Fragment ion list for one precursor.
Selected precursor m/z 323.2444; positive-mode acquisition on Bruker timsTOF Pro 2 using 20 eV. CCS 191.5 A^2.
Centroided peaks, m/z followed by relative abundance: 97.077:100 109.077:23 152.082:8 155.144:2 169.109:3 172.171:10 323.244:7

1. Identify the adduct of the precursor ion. [M+H]+
2. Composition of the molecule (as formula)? C17H30N4O2
3. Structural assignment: CCC(CC)C1CC(NC(=O)NCc2cnn(C)c2C)CCO1
